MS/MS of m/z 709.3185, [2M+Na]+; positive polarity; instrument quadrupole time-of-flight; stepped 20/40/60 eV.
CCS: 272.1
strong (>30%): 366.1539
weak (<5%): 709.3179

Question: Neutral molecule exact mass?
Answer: 343.1644
Question: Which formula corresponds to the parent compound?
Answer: C17H21N5O3
Question: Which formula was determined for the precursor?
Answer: C34H42N10NaO6+
Question: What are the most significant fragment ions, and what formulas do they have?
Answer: 366.1539 C17H21N5NaO3+
